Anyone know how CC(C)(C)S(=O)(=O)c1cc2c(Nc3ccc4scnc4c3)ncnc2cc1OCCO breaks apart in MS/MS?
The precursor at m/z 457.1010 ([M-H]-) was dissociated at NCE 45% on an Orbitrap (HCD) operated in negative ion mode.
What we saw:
mass	intensity	label
277.054	25
291.034	28	C15H7N4OS-
292.041	15
293.049	100	C15H9N4OS-
305.049	57	C16H9N4OS-
319.064	6	C17H11N4OS-
335.059	2
457.100	6	C21H21N4O4S2-
